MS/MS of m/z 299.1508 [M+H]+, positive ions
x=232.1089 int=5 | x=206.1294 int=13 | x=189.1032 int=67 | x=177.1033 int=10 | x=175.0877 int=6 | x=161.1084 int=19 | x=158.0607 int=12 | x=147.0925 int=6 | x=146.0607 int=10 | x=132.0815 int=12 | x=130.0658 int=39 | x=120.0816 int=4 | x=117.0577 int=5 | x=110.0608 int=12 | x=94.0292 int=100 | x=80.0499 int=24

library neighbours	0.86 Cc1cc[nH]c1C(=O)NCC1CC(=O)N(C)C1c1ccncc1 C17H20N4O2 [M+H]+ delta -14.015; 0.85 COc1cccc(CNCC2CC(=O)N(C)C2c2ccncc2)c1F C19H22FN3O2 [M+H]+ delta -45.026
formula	C16H18N4O2
smiles	CN1C(=O)CC(CNC(=O)c2ccc[nH]2)C1c1ccncc1
name	N-{[(2R,3S)-1-methyl-5-oxo-2-(pyridin-4-yl)pyrrolidin-3-yl]methyl}-1H-pyrrole-2-carboxamide
instrument	Bruker timsTOF Pro 2
collision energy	40 eV
ccs	177.0
